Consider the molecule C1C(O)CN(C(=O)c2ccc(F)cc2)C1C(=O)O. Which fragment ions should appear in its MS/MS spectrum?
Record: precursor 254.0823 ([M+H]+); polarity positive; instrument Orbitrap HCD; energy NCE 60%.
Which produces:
68.049 78, 75.023 25, 86.060 49, 113.039 376, 123.024 1000
